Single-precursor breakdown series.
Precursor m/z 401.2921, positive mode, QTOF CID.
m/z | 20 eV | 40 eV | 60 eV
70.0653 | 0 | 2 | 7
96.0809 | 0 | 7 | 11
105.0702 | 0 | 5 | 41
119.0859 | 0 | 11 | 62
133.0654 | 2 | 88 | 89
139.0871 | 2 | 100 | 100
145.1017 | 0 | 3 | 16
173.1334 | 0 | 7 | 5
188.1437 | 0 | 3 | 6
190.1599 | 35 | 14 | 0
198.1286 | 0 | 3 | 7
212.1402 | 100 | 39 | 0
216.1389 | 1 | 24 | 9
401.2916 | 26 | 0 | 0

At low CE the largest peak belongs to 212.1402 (C10H18N3O2+); by high CE, 139.0871 (C7H11N2O+) is largest.
1. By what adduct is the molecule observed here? [M+H]+
2. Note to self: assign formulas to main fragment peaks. 216.1389 C14H18NO+, 212.1402 C10H18N3O2+, 190.1599 C13H20N+, 145.1017 C11H13+, 139.0871 C7H11N2O+, 119.0859 C9H11+, 105.0702 C8H9+, 96.0809 C6H10N+
3. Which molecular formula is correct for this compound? C23H36N4O2
4. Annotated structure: Cc1cccc(C2CCCCN2C(=O)NC2CCN(CC(=O)N(C)C)CC2)c1C
